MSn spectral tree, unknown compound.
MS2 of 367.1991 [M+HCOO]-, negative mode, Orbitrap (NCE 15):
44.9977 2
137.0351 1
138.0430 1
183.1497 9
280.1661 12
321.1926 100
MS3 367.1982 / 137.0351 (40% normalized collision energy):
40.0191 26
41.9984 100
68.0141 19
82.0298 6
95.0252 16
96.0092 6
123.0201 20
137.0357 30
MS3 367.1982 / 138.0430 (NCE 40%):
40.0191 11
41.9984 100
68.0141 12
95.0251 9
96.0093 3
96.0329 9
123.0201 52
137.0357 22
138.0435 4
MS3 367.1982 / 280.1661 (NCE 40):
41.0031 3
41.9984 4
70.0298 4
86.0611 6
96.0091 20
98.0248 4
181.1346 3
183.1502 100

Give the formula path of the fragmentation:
C17H27N4O5-, minus C11H22N2O3 gives C6H5N2O2-
C17H27N4O5-, minus C11H21N2O3 gives C6H6N2O2-
C17H27N4O5-, minus C3H5NO2 gives C14H22N3O3-
1. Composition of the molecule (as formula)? C16H26N4O3
2. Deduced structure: Cc1noc(C)c1NC(=O)N1CCCC(CNC(=O)C(C)C)C1
